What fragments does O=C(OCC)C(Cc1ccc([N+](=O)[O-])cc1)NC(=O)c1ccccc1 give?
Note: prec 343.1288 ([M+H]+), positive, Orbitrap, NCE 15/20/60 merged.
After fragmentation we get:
+++ [over 30%] at m/z 105.033 [C7H5O+] / 265.121.
++ [5 to 30%] at m/z 82.029 [C4H4NO+] / 95.049 / 164.093 / 245.115 / 269.092 [C15H13N2O3+].
+ [up to 5%] at m/z 162.078.
